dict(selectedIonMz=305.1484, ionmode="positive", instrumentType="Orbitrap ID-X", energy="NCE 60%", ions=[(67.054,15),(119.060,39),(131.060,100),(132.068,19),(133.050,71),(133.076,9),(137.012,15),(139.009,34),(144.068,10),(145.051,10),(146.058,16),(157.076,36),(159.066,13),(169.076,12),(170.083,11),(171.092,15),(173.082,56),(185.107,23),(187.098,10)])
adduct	[M+Na]+
neutral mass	282.1593
formula	C15H18N6
rdbe	10
smiles	CCC(CC)Nc1ccc2nnc(-c3ccccn3)n2n1
